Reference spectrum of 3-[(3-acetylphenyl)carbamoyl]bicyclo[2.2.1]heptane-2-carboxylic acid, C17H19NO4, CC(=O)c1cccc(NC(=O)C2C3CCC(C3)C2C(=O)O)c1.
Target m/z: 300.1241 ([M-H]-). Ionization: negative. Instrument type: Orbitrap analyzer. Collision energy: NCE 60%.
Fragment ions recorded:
ms2 <- data.frame(mz = c(41.0028, 92.0499, 124.0159, 134.0604, 165.0549, 241.0734, 256.1334),
  intensity = c(5, 4, 7, 100, 9, 3, 10),
  ann = c("C2HO-", "C6H6N-", NA, "C8H8NO-", "C9H9O3-", "C14H11NO3-", "C16H18NO2-"))
